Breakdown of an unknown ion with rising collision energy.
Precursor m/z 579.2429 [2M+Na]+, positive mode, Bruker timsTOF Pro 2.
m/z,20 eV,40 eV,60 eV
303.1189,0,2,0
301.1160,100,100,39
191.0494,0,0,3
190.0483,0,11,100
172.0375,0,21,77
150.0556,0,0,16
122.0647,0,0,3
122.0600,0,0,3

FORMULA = C14H18N2O4
NAME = 3-cyclopropyl-2-[2-(4-methyl-2-oxo-1,2-dihydropyridin-1-yl)acetamido]propanoic acid
SMILES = C1CC1CC(NC(=O)Cn1ccc(C)cc1=O)C(=O)O
